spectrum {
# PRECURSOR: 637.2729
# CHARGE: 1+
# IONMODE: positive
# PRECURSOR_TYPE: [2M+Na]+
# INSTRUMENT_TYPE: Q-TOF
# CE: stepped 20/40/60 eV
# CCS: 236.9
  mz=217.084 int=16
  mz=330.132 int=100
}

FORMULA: C16H21NO5
SMILES: O=C(CCOc1ccc(C)c(C)c1)N1CCOCC1C(=O)O
NAME: 4-[3-(3,4-dimethylphenoxy)propanoyl]morpholine-3-carboxylic acid
